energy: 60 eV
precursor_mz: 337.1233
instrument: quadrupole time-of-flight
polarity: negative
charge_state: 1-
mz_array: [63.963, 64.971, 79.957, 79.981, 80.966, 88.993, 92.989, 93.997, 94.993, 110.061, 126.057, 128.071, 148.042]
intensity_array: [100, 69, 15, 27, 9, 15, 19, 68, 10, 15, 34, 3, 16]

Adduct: [M-H]-
Formula: C16H22N2O4S
Smiles: CC1CN(S(=O)(=O)N2CCC(C(=O)O)CC2)C1c1ccccc1
